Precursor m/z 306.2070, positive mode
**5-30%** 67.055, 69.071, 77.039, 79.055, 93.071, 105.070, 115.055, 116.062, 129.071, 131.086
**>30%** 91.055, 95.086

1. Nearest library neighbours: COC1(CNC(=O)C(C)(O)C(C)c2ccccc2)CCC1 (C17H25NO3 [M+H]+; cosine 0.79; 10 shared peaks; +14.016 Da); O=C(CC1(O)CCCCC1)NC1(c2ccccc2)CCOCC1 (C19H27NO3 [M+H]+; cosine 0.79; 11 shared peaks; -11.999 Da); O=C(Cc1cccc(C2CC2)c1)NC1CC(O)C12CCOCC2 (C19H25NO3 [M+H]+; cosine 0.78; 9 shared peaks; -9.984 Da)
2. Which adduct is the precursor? [M+H]+
3. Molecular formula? C18H27NO3
4. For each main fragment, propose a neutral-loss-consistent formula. 131.086 C10H11+; 95.086 C7H11+; 91.055 C7H7+
5. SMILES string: CC(c1ccccc1)C(C)(O)C(=O)NCC1CCC(C)(C)O1
6. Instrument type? Bruker timsTOF Pro 2
7. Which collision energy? 60 eV
8. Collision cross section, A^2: 175.8
